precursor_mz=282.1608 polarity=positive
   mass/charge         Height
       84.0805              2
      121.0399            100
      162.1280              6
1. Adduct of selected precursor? [M+H]+
2. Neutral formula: C17H19N3O
3. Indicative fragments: 84.0805 = tetrahydropyridinium (piperidine type)
4. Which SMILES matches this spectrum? O=C(Nc1cccnc1)N1CCC(c2ccccc2)CC1
5. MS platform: Bruker timsTOF Pro 2
6. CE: 40 eV
7. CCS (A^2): 177.2
